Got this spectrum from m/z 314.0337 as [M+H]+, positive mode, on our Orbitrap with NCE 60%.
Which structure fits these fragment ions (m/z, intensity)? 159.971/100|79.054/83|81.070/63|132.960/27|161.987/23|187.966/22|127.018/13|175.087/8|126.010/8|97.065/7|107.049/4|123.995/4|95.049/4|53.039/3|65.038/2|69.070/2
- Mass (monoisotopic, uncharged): 313.0272
- Molecular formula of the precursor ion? C14H14Cl2NO3+
- Major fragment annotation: 159.971 C6H4Cl2N+, 81.070 C6H9+, 79.054 C6H7+
- The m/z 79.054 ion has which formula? C6H7+
- Fragment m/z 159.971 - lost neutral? C8H10O3
- Write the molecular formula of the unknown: C14H13Cl2NO3
- How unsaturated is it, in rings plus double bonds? 8
- Functional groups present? carboxylic acid; amide; benzene ring; aryl chloride
- Resolved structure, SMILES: O=C(O)C1CC=CCC1C(=O)Nc1cc(Cl)ccc1Cl
